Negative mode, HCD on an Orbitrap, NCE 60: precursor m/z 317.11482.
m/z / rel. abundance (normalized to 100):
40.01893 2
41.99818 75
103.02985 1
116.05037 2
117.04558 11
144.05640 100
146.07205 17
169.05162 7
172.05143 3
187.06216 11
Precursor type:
[M-H]-
Mass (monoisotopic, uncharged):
318.1229
From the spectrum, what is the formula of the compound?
C17H14N6O
Structural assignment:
O=C(NCc1nc2ccccc2[nH]1)c1cc(-c2ccncc2)n[nH]1
